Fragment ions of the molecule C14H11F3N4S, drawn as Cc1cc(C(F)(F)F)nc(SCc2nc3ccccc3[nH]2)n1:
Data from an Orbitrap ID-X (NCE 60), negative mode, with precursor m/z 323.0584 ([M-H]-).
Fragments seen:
- MID-SIZE PEAKS: 68.9953 [CF3-]; 111.0248
- BIG PEAKS: 57.9752; 193.0047 [C6H4F3N2S-]
